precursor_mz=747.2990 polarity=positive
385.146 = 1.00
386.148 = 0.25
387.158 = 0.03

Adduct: [2M+Na]+
Formula: C18H20F2N4O2
Instrument: Bruker timsTOF Pro 2
Collision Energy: 20 eV
Ccs: 265.5
